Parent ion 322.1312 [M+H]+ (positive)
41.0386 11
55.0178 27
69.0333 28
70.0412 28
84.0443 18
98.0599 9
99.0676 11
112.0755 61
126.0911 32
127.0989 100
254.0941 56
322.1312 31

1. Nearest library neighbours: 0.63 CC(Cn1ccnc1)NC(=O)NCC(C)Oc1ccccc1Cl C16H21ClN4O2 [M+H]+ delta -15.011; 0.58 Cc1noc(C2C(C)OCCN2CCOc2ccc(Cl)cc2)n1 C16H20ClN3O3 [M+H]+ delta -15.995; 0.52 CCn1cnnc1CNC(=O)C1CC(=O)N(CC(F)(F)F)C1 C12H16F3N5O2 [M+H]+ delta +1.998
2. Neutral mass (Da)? 321.1244
3. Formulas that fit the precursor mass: C13H24Cl2F3N (+0.4 ppm), C12H18F3N5S (+1.3 ppm), C16H20ClN3O2 (-1.5 ppm), C14H24FNO2S2 (+2.1 ppm), C12H21FN3O4P (-4.5 ppm); 22 CHNOPSFCl formulas within 5 ppm
4. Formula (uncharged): C16H20ClN3O2
5. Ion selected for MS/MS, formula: C16H21ClN3O2+
6. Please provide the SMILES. CC(C)(Oc1ccc(Cl)cc1)C(=O)NCCCn1ccnc1
7. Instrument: Orbitrap ID-X, MSn scans merged into one pseudo-MS2
8. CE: merged NCE 20/30/40/60
